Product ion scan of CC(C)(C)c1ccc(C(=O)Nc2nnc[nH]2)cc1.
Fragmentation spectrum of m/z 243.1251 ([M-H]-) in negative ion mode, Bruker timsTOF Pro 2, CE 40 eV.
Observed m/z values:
243.124 4, 227.094 33, 201.103 20, 185.072 12, 109.016 100
